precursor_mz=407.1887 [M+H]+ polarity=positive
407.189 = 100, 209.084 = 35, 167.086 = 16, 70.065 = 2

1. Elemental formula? C25H27ClN2O
2. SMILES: OC(CN1CCN(c2cccc(Cl)c2)CC1)C(c1ccccc1)c1ccccc1
3. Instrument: Orbitrap ID-X
4. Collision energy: NCE 20
